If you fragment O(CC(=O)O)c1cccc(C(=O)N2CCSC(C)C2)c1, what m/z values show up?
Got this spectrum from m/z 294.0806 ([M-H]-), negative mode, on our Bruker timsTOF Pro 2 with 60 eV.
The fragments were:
92.027  306 C6H4O-
93.035  999 C6H5O-
135.045  125 C8H7O2-
146.025  109 C8H4NO2-
147.032  157 C8H5NO2-
160.040  137 C9H6NO2-
162.056  341 C9H8NO2-
176.072  538 C10H10NO2-
CCS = 165.3
